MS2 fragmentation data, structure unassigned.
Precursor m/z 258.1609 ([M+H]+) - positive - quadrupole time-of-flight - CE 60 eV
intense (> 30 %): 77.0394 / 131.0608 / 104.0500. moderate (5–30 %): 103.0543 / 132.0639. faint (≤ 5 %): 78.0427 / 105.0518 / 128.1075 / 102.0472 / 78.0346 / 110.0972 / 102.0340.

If [M+H]+ is correct, the neutral compound is 258.1609 - 1.0073 = 257.1536 Da.
Only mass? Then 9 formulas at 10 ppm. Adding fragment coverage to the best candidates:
C12H20FN3O2 -1.3 ppm, 39%
C15H19N3O +3.2 ppm, 95%
C8H16FN9 +9.2 ppm, 64%
Record: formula C15H19N3O; mass accuracy +3.2 ppm; RDBE 8; chosen by fragment support.
Working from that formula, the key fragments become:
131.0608 C8H7N2+, loss of C7H13NO
128.1075 C7H14NO+, loss of C8H6N2
78.0346 C5H4N+, loss of C10H16N2O
77.0394 C6H5+, loss of C9H15N3O; phenyl
Here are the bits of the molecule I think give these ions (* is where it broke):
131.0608 *Cc1n[nH]c2ccccc12
128.1075 *N1CCCC2COCC21
Confirmed: c1ccc2c(CN3CCCC4COCC43)n[nH]c2c1 (C15H19N3O).
